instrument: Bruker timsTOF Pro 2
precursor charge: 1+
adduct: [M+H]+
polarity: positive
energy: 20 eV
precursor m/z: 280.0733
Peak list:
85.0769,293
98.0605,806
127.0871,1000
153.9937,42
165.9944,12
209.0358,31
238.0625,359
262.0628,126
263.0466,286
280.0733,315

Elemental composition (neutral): C10H12F3N3OS
Putative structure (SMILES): O=C1CCN(Cc2nc(C(F)(F)F)cs2)CCN1
